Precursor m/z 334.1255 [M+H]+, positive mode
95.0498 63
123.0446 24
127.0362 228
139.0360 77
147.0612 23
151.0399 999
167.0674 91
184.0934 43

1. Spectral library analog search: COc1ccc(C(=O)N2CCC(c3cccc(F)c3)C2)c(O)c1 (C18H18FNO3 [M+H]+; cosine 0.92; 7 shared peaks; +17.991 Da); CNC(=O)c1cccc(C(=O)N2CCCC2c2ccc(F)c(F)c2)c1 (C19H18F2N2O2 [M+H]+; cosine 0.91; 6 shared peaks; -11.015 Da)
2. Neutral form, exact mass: 333.1176
3. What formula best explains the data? C18H17F2NO3
4. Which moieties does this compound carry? amide, phenol, methoxy, benzene ring, aryl fluoride
5. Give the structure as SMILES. COc1ccc(C(=O)NCC2(c3ccc(F)cc3F)CC2)c(O)c1
6. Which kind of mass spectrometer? Bruker timsTOF Pro 2
7. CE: 40 eV
8. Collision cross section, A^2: 175.5
